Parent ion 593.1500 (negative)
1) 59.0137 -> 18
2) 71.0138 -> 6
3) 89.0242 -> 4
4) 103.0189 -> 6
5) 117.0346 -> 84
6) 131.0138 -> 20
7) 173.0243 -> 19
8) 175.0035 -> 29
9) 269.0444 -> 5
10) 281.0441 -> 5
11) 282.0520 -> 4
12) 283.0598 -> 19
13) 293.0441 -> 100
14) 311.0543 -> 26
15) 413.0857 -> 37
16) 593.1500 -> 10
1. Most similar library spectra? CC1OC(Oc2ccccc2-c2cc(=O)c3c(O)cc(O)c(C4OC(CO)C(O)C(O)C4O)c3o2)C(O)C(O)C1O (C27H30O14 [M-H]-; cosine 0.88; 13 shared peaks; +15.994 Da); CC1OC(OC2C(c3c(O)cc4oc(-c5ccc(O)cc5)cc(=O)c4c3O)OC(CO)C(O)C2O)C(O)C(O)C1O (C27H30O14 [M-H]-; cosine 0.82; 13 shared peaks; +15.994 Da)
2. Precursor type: [M-H]-
3. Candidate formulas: C15H30F4N6O12S (-1.0 ppm), C27H30O15 (-2.0 ppm), C33H33ClFO3PS (+2.0 ppm), C20H29F2N8O7PS (-2.2 ppm), C14H35Cl2F2N10O5PS (-3.8 ppm); 448 CHNOPSFCl formulas within 5 ppm
4. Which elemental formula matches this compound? C27H30O15
5. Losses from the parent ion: C6H12O6 (a hexose) to 413.0857
6. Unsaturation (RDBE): 13
7. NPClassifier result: Shikimates and Phenylpropanoids > Flavonoids > Flavones
8. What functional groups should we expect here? phenol, alcohol, glycoside, benzene ring
9. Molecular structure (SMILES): O=c1cc(-c2ccc(O)cc2)oc2c(C3OC(CO)C(O)C(O)C3OC3OC(CO)C(O)C(O)C3O)c(O)cc(O)c12
10. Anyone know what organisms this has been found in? Cannabis sativa, Trollius ledebouri, Adonis aleppica
11. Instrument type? Orbitrap ID-X, MSn scans merged into one pseudo-MS2
12. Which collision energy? NCE 20/30/40/60 merged
